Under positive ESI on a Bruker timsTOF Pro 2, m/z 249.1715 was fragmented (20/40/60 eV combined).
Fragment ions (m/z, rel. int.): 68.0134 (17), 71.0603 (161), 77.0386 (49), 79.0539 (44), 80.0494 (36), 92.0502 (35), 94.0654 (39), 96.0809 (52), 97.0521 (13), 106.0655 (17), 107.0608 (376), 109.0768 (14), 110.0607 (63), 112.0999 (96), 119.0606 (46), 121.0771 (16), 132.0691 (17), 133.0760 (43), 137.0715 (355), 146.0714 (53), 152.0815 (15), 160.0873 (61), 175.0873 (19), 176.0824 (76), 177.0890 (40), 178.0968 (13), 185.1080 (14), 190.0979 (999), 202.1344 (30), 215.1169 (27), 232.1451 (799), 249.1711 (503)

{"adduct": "[M+H]+", "neutral_losses": "H3N (ammonia) to 232.1451", "formula": "C13H20N4O", "smiles": "c12c(CN3CC4CCC4(N)C3)n[nH]c1CCOC2"}
